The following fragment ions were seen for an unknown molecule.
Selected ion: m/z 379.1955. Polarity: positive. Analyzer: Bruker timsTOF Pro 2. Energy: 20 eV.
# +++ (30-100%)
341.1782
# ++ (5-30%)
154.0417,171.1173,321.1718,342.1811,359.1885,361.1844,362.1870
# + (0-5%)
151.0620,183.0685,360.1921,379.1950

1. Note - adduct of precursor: [M+H]+
2. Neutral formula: C19H24F2N4O2
3. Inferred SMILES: Cc1cccc(CC2(O)CCN(C(=O)Nc3cnn(C)c3C(F)F)CC2)c1
